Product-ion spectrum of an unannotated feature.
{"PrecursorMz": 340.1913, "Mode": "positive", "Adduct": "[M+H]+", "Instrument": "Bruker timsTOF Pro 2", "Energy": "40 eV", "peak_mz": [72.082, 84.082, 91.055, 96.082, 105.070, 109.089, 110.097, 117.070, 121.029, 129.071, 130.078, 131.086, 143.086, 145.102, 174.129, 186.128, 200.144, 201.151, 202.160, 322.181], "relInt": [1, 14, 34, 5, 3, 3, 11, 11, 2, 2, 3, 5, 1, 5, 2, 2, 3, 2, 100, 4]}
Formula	C21H25NO3
Groups	carboxylic acid, tertiary amine, benzene ring, piperidine
Smiles	O=C(O)c1ccccc1OCCN1CCC(Cc2ccccc2)CC1
Name	2-[2-(4-benzylpiperidin-1-yl)ethoxy]benzoic acid
